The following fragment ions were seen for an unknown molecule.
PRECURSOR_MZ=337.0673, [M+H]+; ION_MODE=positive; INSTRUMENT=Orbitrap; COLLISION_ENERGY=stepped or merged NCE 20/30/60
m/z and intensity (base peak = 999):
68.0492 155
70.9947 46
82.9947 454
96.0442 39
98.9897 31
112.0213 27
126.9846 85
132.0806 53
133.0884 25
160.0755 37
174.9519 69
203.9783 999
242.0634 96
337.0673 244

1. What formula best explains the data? C15H16N2O3S2
2. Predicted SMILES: CNS(=O)(=O)c1csc(C(=O)N2CCc3cccc(C)c32)c1
